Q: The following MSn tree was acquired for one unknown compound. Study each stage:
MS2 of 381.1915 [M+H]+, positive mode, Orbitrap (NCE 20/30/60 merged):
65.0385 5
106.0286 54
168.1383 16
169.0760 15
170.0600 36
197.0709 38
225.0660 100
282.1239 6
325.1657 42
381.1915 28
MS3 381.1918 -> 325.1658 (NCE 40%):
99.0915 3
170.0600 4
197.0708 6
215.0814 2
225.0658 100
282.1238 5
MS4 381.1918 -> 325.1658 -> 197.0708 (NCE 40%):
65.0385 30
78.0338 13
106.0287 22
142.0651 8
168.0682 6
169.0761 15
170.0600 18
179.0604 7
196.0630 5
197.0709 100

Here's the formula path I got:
C21H25N4O3+ -(C3H4O)-> C18H21N4O2+ -(C6H12N2O)-> C12H9N2O+
1. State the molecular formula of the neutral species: C21H24N4O3
2. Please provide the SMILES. CCC(=O)N1CCCN(C(=O)c2cccc(NC(=O)c3cccnc3)c2)CC1
